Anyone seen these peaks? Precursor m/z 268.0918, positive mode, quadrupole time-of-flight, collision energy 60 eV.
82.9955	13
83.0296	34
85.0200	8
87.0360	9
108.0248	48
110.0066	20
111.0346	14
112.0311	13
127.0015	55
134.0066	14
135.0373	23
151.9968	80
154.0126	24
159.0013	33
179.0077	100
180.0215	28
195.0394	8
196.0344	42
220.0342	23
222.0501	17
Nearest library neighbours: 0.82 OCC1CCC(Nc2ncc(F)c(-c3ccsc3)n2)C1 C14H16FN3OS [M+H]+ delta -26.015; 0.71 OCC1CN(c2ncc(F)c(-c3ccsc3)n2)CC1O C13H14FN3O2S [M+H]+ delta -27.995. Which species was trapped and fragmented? [M+H]+. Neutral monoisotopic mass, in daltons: 267.0842. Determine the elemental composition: C12H14FN3OS. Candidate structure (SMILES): CCN(CCO)c1ncc(F)c(-c2ccsc2)n1.
